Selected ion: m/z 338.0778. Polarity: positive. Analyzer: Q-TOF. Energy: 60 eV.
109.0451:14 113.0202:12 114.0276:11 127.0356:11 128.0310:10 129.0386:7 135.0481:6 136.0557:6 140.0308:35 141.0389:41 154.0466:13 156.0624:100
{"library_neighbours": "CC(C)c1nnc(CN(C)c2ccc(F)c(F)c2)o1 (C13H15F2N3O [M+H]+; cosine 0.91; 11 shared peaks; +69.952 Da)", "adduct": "[M+H]+", "neutral_mass": "337.0697", "candidate_formulas": "C15H13F2N3O2S (+2.6 ppm), C18H12FN3OS (+6.0 ppm), C8H14F3N3O8 (-8.2 ppm), C9H14Cl2FN9 (-8.3 ppm), C12H15Cl2F2N5 (+9.7 ppm); 97 CHNOPSFCl formulas within 10 ppm", "formula": "C15H13F2N3O2S", "precursor_ion": "C15H14F2N3O2S+", "smiles": "CN(CC1=Nc2ccccc2S(=O)(=O)N1)c1ccc(F)c(F)c1", "name": "3-{[(3,4-difluorophenyl)(methyl)amino]methyl}-2H-1lambda6,2,4-benzothiadiazine-1,1-dione"}
